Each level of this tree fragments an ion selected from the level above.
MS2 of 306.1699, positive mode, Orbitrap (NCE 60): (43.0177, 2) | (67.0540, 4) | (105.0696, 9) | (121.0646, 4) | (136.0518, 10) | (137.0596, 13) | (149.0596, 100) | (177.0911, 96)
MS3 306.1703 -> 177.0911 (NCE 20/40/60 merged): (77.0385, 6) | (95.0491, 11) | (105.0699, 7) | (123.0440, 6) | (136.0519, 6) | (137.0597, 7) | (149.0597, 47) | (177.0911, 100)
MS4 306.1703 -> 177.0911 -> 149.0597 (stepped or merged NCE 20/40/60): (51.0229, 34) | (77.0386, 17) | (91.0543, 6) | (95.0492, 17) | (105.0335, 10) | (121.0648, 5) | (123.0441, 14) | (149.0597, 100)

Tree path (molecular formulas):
C17H24NO4+ -(C6H11NO2)-> C11H13O2+ -(C2H4)-> C9H9O2+
How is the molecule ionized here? [M+H]+. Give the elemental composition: C17H23NO4. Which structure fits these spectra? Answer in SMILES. CC(C)(C(=O)NC1CCOCC1)c1ccc2c(c1)OCCO2.
